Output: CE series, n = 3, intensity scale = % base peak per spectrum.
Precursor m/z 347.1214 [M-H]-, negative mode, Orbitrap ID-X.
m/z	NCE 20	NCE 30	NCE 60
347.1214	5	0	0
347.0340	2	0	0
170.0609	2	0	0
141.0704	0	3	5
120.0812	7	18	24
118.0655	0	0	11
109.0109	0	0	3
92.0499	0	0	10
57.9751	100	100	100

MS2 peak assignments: 120.0812 C8H10N-; 118.0655 C8H8N-; 92.0499 C6H6N-; 57.9751 CNS-. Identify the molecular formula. C21H20N2OS. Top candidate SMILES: CCN(C(=S)NC(=O)Cc1cccc2ccccc12)c1ccccc1.
